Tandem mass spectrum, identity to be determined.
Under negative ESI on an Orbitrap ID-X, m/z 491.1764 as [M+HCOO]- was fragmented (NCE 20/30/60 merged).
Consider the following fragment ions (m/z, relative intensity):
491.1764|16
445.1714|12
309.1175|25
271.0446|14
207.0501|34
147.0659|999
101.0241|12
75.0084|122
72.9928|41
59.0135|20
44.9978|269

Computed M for [M+HCOO]-: 491.1764 - 44.9982 = 446.1782
Entry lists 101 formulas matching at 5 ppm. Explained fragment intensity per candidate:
C18H32F2O8S -0.9 ppm, 99%
C14H23FN10O6 -0.9 ppm, 100%
C20H30O11 -1.4 ppm, 100%
C22H33ClFO4P -1.6 ppm, 100%
C17H22N10O5 +1.6 ppm, 99%
Rather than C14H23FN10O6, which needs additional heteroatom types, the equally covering C20H30O11 is selected (-1.4 ppm, RDBE 6).
My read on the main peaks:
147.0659 C6H11O4-, loss of C15H20O9
75.0084 C2H3O3-, loss of C19H28O10
72.9928 C2HO3-, loss of C19H30O10
44.9978 CHO2-, loss of C20H30O11
Fragmentation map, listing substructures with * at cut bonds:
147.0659 *OC(=O)C(O)C(C)(O)CC
75.0084 *OC(=O)C(*)O
72.9928 *OC(=O)C(*)O
Class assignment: Benzene and substituted derivatives
Taken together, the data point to CCC(C)(O)C(O)C(=O)OCc1ccc(OC2OC(CO)C(O)C(O)C2O)c(OC)c1 (C20H30O11).
